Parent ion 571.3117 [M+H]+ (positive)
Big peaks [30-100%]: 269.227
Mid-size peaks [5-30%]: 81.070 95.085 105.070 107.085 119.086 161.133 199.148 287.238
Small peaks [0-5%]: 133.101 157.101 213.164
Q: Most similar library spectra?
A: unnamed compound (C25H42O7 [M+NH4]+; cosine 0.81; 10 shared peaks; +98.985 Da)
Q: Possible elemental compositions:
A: C29H46O11 (+0.7 ppm), C30H45ClF6O (-3.3 ppm), C18H45F3N10O3S2 (-4.5 ppm); 151 CHNOPSFCl formulas within 5 ppm
Q: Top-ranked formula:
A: C29H46O11
Q: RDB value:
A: 7
Q: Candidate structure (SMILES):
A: C=C1C(OC2OC(CO)C(O)C(O)C2O)CC2C(C)(C)C(O)CCC2(C)C1CCC(C)=CCOC(=O)CC(=O)O
Q: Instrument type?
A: Orbitrap ID-X, MSn scans merged into one pseudo-MS2
Q: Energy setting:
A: NCE 20/30/40/60 merged
